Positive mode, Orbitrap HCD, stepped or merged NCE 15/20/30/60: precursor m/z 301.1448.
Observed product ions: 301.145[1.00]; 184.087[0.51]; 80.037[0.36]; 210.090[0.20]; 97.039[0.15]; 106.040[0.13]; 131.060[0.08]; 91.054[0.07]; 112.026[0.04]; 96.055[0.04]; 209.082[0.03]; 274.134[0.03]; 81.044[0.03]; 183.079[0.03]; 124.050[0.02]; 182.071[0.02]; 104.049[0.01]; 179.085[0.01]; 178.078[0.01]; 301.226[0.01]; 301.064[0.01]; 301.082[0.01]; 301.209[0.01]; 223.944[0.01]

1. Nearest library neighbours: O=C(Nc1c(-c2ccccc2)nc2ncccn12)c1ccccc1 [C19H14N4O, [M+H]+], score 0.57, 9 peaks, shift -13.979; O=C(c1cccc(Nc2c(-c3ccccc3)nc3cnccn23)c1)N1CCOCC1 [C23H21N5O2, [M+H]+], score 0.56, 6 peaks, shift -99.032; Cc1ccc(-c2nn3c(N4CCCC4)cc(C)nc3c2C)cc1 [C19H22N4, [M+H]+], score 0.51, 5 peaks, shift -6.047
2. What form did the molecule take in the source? [M+H]+
3. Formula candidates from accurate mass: C19H16N4 (+0.1 ppm), C11H17F5N4 (+0.6 ppm), C9H14F2N10 (+1.4 ppm), C9H22FN4O4P (+4.2 ppm), C18H20O4 (+4.5 ppm); 18 CHNOPSFCl formulas within 5 ppm
4. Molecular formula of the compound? C19H16N4
5. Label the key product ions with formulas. 210.090 C12H10N4+; 209.082 C12H9N4+; 91.054 C7H7+
6. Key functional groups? benzene ring, imidazole, pyrimidine
7. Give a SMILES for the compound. c1ccc(CNc2c(-c3ccccc3)nc3ncccn23)cc1
